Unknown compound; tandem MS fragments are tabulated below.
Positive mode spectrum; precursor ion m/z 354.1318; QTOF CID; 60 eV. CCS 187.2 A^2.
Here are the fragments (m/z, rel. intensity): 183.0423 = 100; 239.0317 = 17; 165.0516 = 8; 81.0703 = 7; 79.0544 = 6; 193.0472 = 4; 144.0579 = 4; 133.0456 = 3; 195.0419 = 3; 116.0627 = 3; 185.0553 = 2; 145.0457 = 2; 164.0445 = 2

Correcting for [M+H]+, the parent compound comes out at 354.1318 - 1.0073 = 353.1245 Da.
formula_candidates=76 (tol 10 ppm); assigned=C18H18F3NO3; error=+1.8 ppm; rdbe=9
Consistent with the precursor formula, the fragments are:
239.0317 C12H6F3O2+, loss of C6H13NO
183.0423 C10H6F3+, loss of C8H13NO3
81.0703 C6H9+, loss of C12H10F3NO3
79.0544 C6H7+, loss of C12H12F3NO3
The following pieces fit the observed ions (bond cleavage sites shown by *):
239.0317 *C(=O)c1ccc(-c2cccc(C(F)(F)F)c2)o1
81.0703 *C1CCC(*)CC1
Best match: O=C(NC1CCC(O)CC1)c1ccc(-c2cccc(C(F)(F)F)c2)o1 [C18H18F3NO3]
